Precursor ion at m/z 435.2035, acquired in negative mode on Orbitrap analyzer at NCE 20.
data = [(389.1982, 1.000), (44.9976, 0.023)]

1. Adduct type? [M+HCOO]-
2. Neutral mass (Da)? 390.2056
3. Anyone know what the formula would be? C23H26N4O2
4. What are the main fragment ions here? 389.1982 C23H25N4O2-
5. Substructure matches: amide, methoxy, benzene ring, piperidine, pyrimidine
6. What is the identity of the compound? 3-(4-METHOXYPHENYL)-N-[4-(PIPERIDIN-1-YL)QUINAZOLIN-6-YL]PROPANAMIDE
7. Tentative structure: n1cnc2ccc(NC(=O)CCc3ccc(OC)cc3)cc2c1N1CCCCC1
